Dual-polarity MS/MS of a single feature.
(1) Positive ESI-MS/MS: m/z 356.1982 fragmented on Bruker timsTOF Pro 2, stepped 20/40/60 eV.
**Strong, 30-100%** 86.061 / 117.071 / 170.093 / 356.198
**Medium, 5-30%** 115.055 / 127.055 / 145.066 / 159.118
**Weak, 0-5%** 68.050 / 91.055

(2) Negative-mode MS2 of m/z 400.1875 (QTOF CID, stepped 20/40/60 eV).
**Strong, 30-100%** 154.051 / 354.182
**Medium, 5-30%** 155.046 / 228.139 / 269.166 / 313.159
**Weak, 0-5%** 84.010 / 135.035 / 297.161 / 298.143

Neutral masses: 355.1909 from 356.1982 as [M+H]+; 355.1893 from 400.1875 as [M+HCOO]-.
- Neutral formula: C20H25N3O3
- What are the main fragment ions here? from the [M+HCOO]- precursor, 354.182 C20H24N3O3-; 297.161 C18H21N2O2-; 228.139 C15H18NO-; 84.010 C3H2NO2-
- Tentative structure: Cc1noc(C2CC(O)CN2C(=O)CC=Cc2ccc(C(C)C)cc2)n1
